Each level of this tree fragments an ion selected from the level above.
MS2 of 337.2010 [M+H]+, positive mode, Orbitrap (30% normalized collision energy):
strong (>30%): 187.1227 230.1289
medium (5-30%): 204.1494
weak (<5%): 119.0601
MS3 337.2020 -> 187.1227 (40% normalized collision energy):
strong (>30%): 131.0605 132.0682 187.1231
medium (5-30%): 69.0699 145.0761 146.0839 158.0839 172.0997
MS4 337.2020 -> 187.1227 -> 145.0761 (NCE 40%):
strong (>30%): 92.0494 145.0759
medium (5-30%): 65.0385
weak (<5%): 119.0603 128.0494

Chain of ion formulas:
C20H25N4O+ -(C8H10N2O)-> C12H15N2+ -(C3H6)-> C9H9N2+
{"formula": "C20H24N4O", "smiles": "c1cccc(CNC(=O)NC(c2nc3ccccc3[nH]2)C(C)CC)c1"}
